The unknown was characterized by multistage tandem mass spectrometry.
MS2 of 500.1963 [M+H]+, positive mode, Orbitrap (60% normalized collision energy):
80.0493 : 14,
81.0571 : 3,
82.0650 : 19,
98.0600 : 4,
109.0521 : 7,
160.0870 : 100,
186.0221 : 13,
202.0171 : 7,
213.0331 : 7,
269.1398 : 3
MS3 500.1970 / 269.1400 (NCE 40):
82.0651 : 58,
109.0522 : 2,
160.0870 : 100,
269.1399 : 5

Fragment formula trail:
C24H30N5O5S+, minus C9H13NO4S gives C15H17N4O+
Q: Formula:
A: C24H29N5O5S
Q: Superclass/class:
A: Organoheterocyclic compounds / Benzimidazoles
Q: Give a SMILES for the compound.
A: CCOC(=O)c1c(C)[nH]c(C)c1S(=O)(=O)N1CCC(C(=O)N2CCn3c2nc2ccccc23)CC1
